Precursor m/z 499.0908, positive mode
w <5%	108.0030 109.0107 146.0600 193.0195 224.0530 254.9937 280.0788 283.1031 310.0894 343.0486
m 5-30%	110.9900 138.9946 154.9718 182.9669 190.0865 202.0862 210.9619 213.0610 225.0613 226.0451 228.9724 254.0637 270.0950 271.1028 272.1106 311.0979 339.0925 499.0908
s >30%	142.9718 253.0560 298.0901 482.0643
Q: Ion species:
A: [M+H]+
Q: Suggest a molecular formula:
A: C25H23ClN2O3S2
Q: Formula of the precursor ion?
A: C25H24ClN2O3S2+
Q: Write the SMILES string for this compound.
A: O=C1CC(c2ccc(N3CCOCC3)cc2)(c2ccsc2)NC(=O)C1Sc1ccccc1Cl
Q: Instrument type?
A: Orbitrap ID-X
Q: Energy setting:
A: stepped or merged NCE 20/30/60
